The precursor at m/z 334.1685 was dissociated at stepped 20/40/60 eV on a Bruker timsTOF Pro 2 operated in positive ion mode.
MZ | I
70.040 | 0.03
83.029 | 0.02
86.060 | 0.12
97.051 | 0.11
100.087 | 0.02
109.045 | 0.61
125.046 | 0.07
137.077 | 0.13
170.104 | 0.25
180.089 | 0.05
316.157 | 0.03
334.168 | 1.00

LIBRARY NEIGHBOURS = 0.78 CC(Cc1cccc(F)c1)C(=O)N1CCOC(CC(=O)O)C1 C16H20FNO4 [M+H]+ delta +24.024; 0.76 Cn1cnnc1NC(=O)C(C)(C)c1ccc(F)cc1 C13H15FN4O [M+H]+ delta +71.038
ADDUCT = [M+H]+
FORMULA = C16H20FN5O2
FRAGMENTS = 170.104 C6H12N5O+, 137.077 C9H10F+, 125.046 C4H5N4O+, 109.045 C7H6F+, 97.051 C3H5N4+, 86.060 C4H8NO+
SMILES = CCC(C(=O)Nc1ncn(CC(=O)N(C)C)n1)c1ccc(F)cc1
